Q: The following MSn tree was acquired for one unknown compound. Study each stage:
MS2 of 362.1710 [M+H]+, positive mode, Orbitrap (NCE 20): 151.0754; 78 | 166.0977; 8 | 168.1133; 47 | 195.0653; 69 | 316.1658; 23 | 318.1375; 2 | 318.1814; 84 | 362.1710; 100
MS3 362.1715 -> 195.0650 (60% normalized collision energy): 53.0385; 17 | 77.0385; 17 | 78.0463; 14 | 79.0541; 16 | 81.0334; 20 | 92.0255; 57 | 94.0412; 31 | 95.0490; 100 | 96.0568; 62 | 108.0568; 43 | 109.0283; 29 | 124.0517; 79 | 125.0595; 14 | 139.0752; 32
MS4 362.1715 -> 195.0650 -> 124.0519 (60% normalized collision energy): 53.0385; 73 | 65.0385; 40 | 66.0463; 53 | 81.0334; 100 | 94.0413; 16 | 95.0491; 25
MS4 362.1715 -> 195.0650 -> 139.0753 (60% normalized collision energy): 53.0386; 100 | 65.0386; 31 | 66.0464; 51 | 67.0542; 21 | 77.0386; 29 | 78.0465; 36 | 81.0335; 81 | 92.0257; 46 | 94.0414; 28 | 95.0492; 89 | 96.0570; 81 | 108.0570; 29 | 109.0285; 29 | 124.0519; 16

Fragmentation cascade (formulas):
C18H24N3O5+ -(C8H13N3O)-> C10H11O4+ -(C3H3O2)-> C7H8O2+
C18H24N3O5+ -(C8H13N3O)-> C10H11O4+ -(C2O2)-> C8H11O2+
1. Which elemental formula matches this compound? C18H23N3O5
2. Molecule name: 2-(3,5-dimethoxyphenyl)-2-[3-(3-methyl-1,2,4-oxadiazol-5-yl)piperidin-1-yl]acetic acid
3. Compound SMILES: COc1cc(OC)cc(C(C(=O)O)N2CCCC(c3nc(C)no3)C2)c1
